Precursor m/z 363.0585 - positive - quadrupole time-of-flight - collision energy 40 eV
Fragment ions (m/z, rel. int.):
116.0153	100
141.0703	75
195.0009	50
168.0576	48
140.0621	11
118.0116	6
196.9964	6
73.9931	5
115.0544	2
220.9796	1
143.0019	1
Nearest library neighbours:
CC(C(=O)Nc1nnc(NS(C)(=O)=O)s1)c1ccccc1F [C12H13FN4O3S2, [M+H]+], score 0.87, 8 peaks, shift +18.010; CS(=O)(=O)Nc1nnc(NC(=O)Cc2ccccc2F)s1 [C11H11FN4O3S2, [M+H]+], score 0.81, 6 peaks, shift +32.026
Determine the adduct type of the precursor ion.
[M+H]+
What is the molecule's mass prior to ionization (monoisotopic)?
362.0507
Formula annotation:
C15H14N4O3S2
Which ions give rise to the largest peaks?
141.0703 C11H9+; 140.0621 C11H8+
Predicted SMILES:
CS(=O)(=O)Nc1nnc(NC(=O)Cc2ccc3ccccc3c2)s1
